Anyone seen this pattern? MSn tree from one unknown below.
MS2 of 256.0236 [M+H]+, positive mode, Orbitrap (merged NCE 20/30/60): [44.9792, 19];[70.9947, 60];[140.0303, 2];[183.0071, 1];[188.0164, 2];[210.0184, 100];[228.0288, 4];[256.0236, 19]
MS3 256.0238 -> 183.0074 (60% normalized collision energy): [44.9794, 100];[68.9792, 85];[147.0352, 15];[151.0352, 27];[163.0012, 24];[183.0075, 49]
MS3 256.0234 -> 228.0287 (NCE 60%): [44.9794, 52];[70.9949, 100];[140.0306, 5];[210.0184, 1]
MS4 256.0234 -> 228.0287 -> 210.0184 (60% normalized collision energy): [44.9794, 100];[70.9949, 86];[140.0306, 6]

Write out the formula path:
C11H8F2NO2S+ -(CO)-> C10H8F2NOS+ -(H2O)-> C10H6F2NS+
1. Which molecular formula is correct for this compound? C11H7F2NO2S
2. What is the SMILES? O=C(O)Cc1csc(-c2ccc(F)c(F)c2)n1
